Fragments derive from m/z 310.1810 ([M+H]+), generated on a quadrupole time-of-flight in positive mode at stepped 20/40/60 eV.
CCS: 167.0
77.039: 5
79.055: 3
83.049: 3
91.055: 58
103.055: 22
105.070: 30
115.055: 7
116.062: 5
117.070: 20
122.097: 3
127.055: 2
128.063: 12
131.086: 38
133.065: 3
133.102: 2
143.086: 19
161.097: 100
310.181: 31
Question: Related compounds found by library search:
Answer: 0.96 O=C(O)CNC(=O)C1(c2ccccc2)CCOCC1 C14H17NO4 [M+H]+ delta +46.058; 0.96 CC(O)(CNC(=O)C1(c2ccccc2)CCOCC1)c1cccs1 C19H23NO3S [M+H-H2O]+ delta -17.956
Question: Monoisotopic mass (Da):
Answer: 309.1729
Question: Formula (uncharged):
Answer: C20H23NO2
Question: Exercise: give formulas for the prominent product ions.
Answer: 161.097 C11H13O+; 131.086 C10H11+; 105.070 C8H9+; 103.055 C8H7+; 91.055 C7H7+
Question: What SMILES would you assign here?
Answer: C1CC(C(=O)NCCc2ccccc2)(c2ccccc2)CCO1
